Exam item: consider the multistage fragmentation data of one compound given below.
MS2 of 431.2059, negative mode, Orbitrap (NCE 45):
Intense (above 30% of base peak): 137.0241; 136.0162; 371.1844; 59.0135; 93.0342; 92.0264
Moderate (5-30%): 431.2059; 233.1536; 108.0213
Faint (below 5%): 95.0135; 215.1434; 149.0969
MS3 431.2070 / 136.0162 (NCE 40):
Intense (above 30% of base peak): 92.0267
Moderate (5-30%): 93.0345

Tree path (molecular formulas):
C24H31O7-, minus C17H27O4 gives C7H4O3-
How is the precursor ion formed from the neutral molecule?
[M-H]-
Identify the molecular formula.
C24H32O7
Any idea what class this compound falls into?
Benzene and substituted derivatives / Benzoic acids and derivatives
Compound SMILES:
CC(=O)OC1CC(O)(C(C)C)C2C(OC(=O)c3ccc(O)cc3)CC3(C)OC3CC12C
